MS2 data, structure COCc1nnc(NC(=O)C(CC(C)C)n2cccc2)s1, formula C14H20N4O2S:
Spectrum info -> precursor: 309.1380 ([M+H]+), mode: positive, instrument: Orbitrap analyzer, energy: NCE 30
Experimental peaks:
above 30% of base peak at m/z 80.0491 [C5H6N+],136.1117 [C9H14N+].
5-30% at m/z 94.0647 [C6H8N+],146.0379 [C4H8N3OS+].
below 5% at m/z 193.0428 [C9H9N2OS+],205.1334,214.1007 [C9H16N3OS+],221.1106,249.1060,309.1369 [C14H21N4O2S+].
